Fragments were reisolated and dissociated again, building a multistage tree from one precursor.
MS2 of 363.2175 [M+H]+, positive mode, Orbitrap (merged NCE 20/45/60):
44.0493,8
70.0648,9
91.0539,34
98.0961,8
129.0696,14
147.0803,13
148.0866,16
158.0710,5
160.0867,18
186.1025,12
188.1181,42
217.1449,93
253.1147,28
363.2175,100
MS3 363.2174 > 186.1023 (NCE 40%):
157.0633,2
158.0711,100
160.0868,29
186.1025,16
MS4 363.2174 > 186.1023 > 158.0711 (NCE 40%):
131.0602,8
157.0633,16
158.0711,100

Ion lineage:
C22H27N4O+ -(C11H15NO)-> C11H12N3+ -(C2H4)-> C9H8N3+
{"formula": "C22H26N4O", "name": "1-(3-{3-ETHYL-3H-IMIDAZO[4,5-B]PYRIDIN-2-YL}PYRROLIDIN-1-YL)-4-PHENYLBUTAN-1-ONE", "smiles": "C1CC(c2nc3cccnc3n2CC)CN1C(=O)CCCc1ccccc1"}
